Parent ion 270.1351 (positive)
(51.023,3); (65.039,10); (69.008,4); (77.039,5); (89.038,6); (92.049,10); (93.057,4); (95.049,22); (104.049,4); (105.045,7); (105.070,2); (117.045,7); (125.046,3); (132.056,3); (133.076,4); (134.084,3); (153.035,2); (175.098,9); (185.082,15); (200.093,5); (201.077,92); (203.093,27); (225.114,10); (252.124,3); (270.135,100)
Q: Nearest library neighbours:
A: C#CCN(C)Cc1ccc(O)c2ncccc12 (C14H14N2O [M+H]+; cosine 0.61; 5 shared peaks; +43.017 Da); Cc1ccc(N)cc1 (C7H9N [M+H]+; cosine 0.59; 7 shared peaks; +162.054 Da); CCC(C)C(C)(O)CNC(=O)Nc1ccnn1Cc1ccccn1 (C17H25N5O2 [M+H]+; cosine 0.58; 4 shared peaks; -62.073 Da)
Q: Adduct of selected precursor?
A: [M+H]+
Q: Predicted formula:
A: C14H15N5O
Q: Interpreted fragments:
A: 252.124 C14H14N5+, 225.114 C13H13N4+, 203.093 C10H11N4O+, 201.077 C10H9N4O+, 185.082 C10H9N4+, 175.098 C9H11N4+, 77.039 C6H5+, 51.023 C4H3+
Q: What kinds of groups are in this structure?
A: amide, nitrile, benzene ring
Q: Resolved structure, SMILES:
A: Cc1nc(NC(=O)C(C)(C)C#N)nn1-c1ccccc1
Q: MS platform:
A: Orbitrap ID-X, MSn scans merged into one pseudo-MS2
Q: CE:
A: merged NCE 20/40/45/60
